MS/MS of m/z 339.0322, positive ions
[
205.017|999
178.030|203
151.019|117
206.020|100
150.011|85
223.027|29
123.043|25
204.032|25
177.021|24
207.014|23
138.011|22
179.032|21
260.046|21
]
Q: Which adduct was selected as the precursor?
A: [M+H]+
Q: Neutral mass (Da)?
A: 338.0240
Q: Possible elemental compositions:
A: C8H14ClF2N2O6P (+0.9 ppm), C13H11ClN4O3S (+2.6 ppm), C11H16Cl2F3O2P (+9.5 ppm); 130 CHNOPSFCl formulas within 10 ppm
Q: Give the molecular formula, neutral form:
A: C13H11ClN4O3S
Q: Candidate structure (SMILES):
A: c1(-c2nc(CS(C)(=O)=O)no2)cc(-c2ccc(Cl)cc2)n[nH]1
Q: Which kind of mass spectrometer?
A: Bruker timsTOF Pro 2
Q: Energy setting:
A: 40 eV
Q: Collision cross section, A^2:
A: 179.9
